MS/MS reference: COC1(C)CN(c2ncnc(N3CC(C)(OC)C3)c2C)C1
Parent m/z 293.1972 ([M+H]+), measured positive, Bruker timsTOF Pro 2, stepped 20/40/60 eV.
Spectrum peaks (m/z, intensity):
93.045 ... 13; 95.061 ... 7; 149.083 ... 14; 189.114 ... 21; 221.140 ... 14; 261.172 ... 9; 293.199 ... 100
